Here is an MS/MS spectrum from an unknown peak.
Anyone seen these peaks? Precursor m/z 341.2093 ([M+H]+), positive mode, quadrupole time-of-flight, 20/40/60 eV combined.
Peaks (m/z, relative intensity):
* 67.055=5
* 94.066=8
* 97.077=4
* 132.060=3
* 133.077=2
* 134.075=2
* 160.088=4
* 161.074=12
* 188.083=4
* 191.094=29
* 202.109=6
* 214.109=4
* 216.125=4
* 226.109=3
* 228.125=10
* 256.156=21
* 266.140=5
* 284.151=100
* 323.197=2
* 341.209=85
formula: C18H24N6O
groups: amide, piperidine, pyrazole
name: N-cyclopropyl-1-[6-(3,5-dimethyl-1H-pyrazol-1-yl)pyridazin-3-yl]piperidine-3-carboxamide
smiles: Cc1cc(C)n(-c2ccc(N3CCCC(C(=O)NC4CC4)C3)nn2)n1
